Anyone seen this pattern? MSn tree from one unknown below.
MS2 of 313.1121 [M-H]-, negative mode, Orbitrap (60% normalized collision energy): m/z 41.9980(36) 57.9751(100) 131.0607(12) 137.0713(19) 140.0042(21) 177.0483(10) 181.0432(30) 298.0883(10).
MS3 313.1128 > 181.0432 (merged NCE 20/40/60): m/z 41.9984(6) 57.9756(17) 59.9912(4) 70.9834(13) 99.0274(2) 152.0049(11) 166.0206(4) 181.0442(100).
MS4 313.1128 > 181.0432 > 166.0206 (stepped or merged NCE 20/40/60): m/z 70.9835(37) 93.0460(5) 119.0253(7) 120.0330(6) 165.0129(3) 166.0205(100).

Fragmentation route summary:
C16H17N4OS- -(C8H8N2)-> C8H9N2OS- -(CH3)-> C7H6N2OS-
formula	C16H18N4OS
class	Organoheterocyclic compounds / Benzimidazoles
smiles	CCCc1cc(=O)nc(SCc2nc3ccccc3n2C)[nH]1
